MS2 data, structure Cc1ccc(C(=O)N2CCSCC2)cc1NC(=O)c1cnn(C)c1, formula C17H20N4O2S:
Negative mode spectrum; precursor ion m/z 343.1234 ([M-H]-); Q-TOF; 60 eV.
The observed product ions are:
m/z, intensidade [%]
81.0462, 41
81.0493, 6
104.0494, 8
106.0672, 29
131.0357, 9
132.0451, 21
148.0765, 52
175.0879, 100
201.0617, 3
201.0672, 4
235.0922, 5
